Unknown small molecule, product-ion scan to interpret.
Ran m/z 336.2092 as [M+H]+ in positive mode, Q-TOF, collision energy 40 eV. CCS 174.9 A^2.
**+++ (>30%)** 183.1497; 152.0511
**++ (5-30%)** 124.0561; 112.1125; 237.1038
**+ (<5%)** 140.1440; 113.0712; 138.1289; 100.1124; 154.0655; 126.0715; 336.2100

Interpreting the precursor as [M+H]+ gives M = 336.2092 - 1.0073, i.e. 335.2019 Da.
Q: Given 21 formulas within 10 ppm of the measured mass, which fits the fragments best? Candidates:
C18H26FN3O2 +3.0 ppm, 97%
C21H25N3O +6.4 ppm, 60%
C11H23F2N9O +7.6 ppm, 66%
Highest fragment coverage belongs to C18H26FN3O2, which deviates by +3.0 ppm and has RDBE 7.
Proposed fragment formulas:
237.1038 C12H14FN2O2+, loss of C6H13N
183.1497 C10H19N2O+, loss of C8H8FNO
152.0511 C8H7FNO+, loss of C10H20N2O
124.0561 C7H7FN+, loss of C11H20N2O2
112.1125 C7H14N+, loss of C11H13FN2O2
Bond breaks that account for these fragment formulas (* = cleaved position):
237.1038 *CCCNC(=O)C(=O)N(C)c1ccc(F)cc1
183.1497 *C(=O)NCCCN1CCC(C)CC1
152.0511 *C(=O)N(C)c1ccc(F)cc1
124.0561 *N(C)c1ccc(F)cc1
Conclusion: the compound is O=C(C(=O)NCCCN1CCC(C)CC1)N(C)c1ccc(F)cc1, formula C18H26FN3O2.
Alternative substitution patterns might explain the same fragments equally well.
